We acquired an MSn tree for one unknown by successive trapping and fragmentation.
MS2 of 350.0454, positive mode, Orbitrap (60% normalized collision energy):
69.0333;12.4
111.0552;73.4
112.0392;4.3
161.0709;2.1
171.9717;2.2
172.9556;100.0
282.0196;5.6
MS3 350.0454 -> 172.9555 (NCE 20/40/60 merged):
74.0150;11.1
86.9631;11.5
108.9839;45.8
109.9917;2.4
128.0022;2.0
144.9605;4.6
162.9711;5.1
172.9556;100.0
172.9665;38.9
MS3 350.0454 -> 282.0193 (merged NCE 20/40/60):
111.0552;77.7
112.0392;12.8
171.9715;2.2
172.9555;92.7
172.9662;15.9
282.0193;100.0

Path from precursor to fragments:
C16H14Cl2N3O2+ -(C9H11N3O)-> C7H3Cl2O+
C16H14Cl2N3O2+ -(C4H4O)-> C12H10Cl2N3O+
adduct	[M+H]+
formula	C16H13Cl2N3O2
class	Benzene and substituted derivatives / Benzoic acids and derivatives
smiles	O=C(Nc1ccnc(NC(=O)C2CC2)c1)c1c(Cl)cccc1Cl
